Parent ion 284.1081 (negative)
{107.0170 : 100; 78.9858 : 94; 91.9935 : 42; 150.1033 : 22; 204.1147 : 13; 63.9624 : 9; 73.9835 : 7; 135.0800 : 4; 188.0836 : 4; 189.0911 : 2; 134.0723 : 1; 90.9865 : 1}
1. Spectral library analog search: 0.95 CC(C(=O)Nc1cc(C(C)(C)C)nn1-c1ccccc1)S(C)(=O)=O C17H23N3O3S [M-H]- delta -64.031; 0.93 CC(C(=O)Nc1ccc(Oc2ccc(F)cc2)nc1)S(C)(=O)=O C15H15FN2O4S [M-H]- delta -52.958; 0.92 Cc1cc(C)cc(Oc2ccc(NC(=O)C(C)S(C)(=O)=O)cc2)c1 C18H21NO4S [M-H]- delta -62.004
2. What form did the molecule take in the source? [M-H]-
3. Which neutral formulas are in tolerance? C12H19N3O3S (+2.3 ppm), C10H21F2N3S2 (+3.1 ppm), C10H24NO4PS (-3.5 ppm), C13H20NO4P (+8.4 ppm); 28 CHNOPSFCl formulas within 10 ppm
4. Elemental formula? C12H19N3O3S
5. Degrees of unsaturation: 5
6. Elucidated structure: CC(C(=O)Nc1cnc(C(C)(C)C)nc1)S(C)(=O)=O
7. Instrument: Bruker timsTOF Pro 2
8. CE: 40 eV
9. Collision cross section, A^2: 171.9
